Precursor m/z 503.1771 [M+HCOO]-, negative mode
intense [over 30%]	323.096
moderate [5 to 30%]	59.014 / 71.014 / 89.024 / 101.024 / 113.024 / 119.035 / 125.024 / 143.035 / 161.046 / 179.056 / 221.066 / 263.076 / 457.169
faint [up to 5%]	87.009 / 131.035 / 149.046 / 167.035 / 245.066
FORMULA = C21H30O11
FRAGMENTS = 221.066 C8H13O7-; 179.056 C6H11O6-; 89.024 C3H5O3-
RDBE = 7
SMILES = C=CCc1ccc(OC2OC(COC3OC(CO)C(O)C(O)C3O)C(O)C(O)C2O)cc1
INSTRUMENT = Orbitrap ID-X
COLLISION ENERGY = NCE 20
